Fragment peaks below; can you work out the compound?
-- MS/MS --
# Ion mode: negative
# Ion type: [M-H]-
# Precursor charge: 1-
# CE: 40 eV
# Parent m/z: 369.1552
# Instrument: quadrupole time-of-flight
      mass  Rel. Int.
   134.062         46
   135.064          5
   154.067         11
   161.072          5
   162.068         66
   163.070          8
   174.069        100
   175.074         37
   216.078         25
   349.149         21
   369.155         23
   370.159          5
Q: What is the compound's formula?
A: C17H21F3N4O2
Q: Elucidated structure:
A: Cc1nc2cc(O)nn2c(C)c1CCC(=O)N1CC(C)(CC(F)(F)F)C1
